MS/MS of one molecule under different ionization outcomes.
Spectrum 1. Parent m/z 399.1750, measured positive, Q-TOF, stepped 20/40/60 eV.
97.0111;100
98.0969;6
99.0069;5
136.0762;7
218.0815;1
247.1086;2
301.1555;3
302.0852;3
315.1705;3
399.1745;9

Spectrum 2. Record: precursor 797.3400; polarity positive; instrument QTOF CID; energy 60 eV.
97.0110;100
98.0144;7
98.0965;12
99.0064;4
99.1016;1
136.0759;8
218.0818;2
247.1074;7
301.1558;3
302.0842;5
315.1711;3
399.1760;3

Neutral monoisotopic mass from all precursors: 398.1677 from 399.1750 as [M+H]+, 398.1664 from 797.3400 as [2M+H]+.
Which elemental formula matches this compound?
C22H26N2O3S
What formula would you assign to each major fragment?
from the [M+H]+ precursor, 136.0762 C8H10NO+; 98.0969 C6H12N+; 97.0111 C5H5S+
Canonical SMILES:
COc1ccc(N(Cc2cccs2)C(=O)C2CC(=O)N(C3CCCC3)C2)cc1
Record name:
1-cyclopentyl-N-(4-methoxyphenyl)-5-oxo-N-[(thiophen-2-yl)methyl]pyrrolidine-3-carboxamide
